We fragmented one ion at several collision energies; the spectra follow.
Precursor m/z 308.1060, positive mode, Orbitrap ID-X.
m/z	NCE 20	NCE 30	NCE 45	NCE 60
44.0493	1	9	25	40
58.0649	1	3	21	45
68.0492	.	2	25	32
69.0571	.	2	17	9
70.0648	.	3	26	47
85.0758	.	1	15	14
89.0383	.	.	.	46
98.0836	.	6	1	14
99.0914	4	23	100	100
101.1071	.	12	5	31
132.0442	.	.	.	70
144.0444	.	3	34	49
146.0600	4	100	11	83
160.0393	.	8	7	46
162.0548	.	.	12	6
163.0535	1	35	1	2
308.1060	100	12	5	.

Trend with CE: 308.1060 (C14H18N3O3S+) dominant early, 99.0914 (C5H11N2+) dominant late.
- Ion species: [M+H]+
- Which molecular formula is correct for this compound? C14H17N3O3S
- Class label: Isoquinolines and derivatives / Isoquinolones and derivatives
- Tentative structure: O=c1[nH]ccc2c(S(=O)(=O)N3CCCNCC3)cccc12
- Structure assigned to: Hydroxyfasudil
